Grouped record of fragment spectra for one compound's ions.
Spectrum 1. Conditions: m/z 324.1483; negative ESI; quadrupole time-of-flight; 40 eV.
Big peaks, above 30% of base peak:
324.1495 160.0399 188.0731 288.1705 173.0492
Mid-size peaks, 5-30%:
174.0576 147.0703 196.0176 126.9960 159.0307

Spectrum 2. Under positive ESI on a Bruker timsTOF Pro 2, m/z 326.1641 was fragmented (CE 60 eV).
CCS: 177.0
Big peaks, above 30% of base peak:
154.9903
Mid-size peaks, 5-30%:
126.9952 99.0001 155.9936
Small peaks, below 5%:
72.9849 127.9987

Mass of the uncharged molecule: 325.1556 from 324.1483 as [M-H]-, 325.1568 from 326.1641 as [M+H]+.
{"formula": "C16H24ClN3O2", "fragments": "from the [M-H]- precursor, 288.1705 C16H22N3O2-, 196.0176 C9H7ClNO2-, 188.0731 C11H10NO2-, 174.0576 C10H8NO2-, 160.0399 C9H6NO2-", "smiles": "C1CN(CCC(C)NC(=O)c2cc(O)ccc2Cl)CCN1C", "name": "2-chloro-5-hydroxy-N-[4-(4-methylpiperazin-1-yl)butan-2-yl]benzamide"}
